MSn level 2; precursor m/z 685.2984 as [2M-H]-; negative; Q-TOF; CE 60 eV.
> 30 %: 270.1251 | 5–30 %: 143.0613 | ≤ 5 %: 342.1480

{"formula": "C18H21N3O4", "fragments": "270.1251 C15H16N3O2-, 143.0613 C9H7N2-", "smiles": "O=C(O)CCN(C(=O)c1ccc(-n2cccn2)cc1)C1CCOCC1", "name": "3-[N-(oxan-4-yl)-1-[4-(1H-pyrazol-1-yl)phenyl]formamido]propanoic acid"}
